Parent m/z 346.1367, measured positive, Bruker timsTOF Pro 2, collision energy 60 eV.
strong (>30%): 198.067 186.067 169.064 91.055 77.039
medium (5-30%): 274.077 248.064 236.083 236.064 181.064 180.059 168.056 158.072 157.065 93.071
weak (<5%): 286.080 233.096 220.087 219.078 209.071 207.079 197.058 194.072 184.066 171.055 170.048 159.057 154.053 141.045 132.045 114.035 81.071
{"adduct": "[M+H]+", "neutral_mass": "345.1289", "precursor_ion": "C18H18F2N3O2+", "fragments": "286.080 C15H10F2N3O+; 274.077 C17H9FN3+; 248.064 C12H8F2N3O+; 236.064 C11H8F2N3O+; 171.055 C10H7N2O+; 154.053 C10H6N2+; 81.071 C6H9+", "formula": "C18H17F2N3O2", "rdbe": "11", "groups": "aniline nitrogen, nitrile, benzene ring, pyridine", "smiles": "N#Cc1cnc2ccc(OC(F)F)cc2c1NCC1CC2CCC1O2"}
